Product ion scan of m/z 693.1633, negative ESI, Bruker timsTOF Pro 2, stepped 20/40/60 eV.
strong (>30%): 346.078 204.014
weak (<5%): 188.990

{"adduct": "[2M-H]-", "formula": "C14H18FNO6S", "smiles": "C(NS(=O)(=O)c1ccc(OC)c(F)c1)C1(C(=O)O)CCOCC1"}
